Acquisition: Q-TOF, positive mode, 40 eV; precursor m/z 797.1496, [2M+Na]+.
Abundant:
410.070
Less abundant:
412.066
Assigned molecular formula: C16H16ClF2N3O4
